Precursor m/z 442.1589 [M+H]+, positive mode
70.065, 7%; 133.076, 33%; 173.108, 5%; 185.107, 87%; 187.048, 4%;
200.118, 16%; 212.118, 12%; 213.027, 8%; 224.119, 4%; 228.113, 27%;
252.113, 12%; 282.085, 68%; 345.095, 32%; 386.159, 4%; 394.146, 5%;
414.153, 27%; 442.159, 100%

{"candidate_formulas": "C20H29Cl2N5S (-1.0 ppm), C21H18F3N7O (-2.0 ppm), C20H25F2N3O4S (-4.0 ppm), C19H26ClFN5O2P (+4.4 ppm), C12H27ClF3N7O3S (-4.6 ppm); 103 CHNOPSFCl formulas within 5 ppm", "formula": "C21H18F3N7O", "smiles": "Cc1ccc2nc(C3CCCN3C(=O)c3cn(-c4ccc(C(F)(F)F)cn4)nn3)[nH]c2c1", "instrument": "Orbitrap ID-X", "collision_energy": "NCE 20"}
